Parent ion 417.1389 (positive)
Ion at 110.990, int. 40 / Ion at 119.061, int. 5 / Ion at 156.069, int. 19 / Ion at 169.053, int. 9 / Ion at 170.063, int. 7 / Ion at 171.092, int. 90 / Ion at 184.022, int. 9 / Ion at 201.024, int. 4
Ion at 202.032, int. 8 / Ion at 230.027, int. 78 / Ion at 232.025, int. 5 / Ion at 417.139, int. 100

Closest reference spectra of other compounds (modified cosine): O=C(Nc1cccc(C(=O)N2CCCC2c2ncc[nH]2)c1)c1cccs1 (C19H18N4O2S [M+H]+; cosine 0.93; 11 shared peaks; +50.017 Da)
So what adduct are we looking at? [M+H]+
Suggest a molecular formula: C23H20N4O2S
Peak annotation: 230.027 C12H8NO2S+; 202.032 C11H8NOS+; 184.022 C11H6NS+; 171.092 C11H11N2+; 156.069 C10H8N2+; 119.061 C7H7N2+; 110.990 C5H3OS+
Proposed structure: O=C(Nc1cccc(C(=O)N2CCCC2c2nc3ccccc3[nH]2)c1)c1cccs1
MS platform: Bruker timsTOF Pro 2
CE: 20/40/60 eV combined
Collision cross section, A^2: 198.0
